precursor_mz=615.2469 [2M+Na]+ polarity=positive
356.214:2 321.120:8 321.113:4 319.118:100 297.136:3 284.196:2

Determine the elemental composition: C15H21ClN2O2. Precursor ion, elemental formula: C30H42Cl2N4NaO4+. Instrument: Bruker timsTOF Pro 2. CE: 40 eV. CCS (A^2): 242.1.
